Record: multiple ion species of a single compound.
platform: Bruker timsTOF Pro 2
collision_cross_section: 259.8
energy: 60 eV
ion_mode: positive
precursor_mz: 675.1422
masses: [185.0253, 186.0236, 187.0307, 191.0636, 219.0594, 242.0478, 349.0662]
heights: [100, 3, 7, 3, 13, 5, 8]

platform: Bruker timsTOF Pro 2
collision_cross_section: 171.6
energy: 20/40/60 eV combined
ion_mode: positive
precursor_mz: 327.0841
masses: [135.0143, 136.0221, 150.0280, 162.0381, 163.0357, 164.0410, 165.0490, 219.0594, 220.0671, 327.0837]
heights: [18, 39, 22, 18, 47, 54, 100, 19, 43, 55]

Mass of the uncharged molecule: 326.0765 from 675.1422 as [2M+Na]+, 326.0768 from 327.0841 as [M+H]+.
Formula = C14H18N2O3S2
Fragments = from the [M+H]+ precursor, 220.0671 C11H12N2OS+, 219.0594 C11H11N2OS+, 165.0490 C8H9N2S+, 164.0410 C8H8N2S+, 136.0221 C7H6NS+
Smiles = CCCS(=O)(=O)C(C)C(=O)N(C)c1nc2ccccc2s1
